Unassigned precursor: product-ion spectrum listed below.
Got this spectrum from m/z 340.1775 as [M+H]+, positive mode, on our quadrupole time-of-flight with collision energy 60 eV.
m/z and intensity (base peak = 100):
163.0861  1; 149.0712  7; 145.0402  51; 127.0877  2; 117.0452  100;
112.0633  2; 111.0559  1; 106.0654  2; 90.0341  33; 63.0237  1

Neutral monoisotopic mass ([M+H]+): 340.1775 - 1.0073 = 339.1702 Da
Within 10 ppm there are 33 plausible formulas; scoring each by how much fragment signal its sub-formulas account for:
C15H22FN5O3 -1.3 ppm, 100%
C18H21N5O2 +2.1 ppm, 100%
C16H26N3O3P -2.8 ppm, 100%
C13H22ClN9 +4.6 ppm, 99%
C15H25N5O2S -7.9 ppm, 100%
Tied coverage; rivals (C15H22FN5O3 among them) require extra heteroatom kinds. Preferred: C18H21N5O2, +2.1 ppm, RDBE 11.
Sub-formulas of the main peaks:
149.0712 C8H9N2O+, loss of C10H13N3O
145.0402 C8H5N2O+, loss of C10H17N3O
117.0452 C7H5N2+, loss of C11H17N3O2
90.0341 C6H4N+, loss of C12H18N4O2
Fragment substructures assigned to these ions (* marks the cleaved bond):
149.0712 *CC(*)c1c(C)nn(C)c1OC
145.0402 *C(=O)c1cccc2[nH]ncc12
117.0452 *c1cccc2[nH]ncc12
Identified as COc1c(C2CCCN2C(=O)c2cccc3[nH]ncc23)c(C)nn1C (molecular formula C18H21N5O2).
